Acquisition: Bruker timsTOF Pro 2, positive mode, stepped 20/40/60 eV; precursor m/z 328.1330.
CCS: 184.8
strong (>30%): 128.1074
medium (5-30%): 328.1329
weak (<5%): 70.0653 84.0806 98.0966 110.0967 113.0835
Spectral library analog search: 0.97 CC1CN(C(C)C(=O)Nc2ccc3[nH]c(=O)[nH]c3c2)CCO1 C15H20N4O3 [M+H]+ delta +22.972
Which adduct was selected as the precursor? [M+H]+
Possible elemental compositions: C14H21N3O4S (+1.4 ppm), C14H21F4NOS (-7.0 ppm), C12H20F3N3O2S (+8.8 ppm), C10H23ClN5O3P (+9.2 ppm); 50 CHNOPSFCl formulas within 10 ppm
Molecular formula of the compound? C14H21N3O4S
What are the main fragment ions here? 128.1074 C7H14NO+; 98.0966 C6H12N+; 84.0806 C5H10N+
Give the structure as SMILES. CC1CN(C(C)C(=O)Nc2ccc(S(N)(=O)=O)cc2)CCO1
